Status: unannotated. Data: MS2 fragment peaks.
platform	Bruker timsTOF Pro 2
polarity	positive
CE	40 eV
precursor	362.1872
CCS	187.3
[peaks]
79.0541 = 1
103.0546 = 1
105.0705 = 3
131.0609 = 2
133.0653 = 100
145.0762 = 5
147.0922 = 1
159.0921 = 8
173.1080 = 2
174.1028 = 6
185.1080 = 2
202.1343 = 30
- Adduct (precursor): [M+H]+
- Which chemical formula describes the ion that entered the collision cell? C22H24N3O2+
- Composition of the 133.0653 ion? C9H9O+
- Which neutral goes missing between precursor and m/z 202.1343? C10H8O2
- Predicted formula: C22H23N3O2
- Which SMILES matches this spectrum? c1ccc(C#N)c(N2CCCN(C(=O)Cc3ccc4c(c3)CCO4)CC2)c1
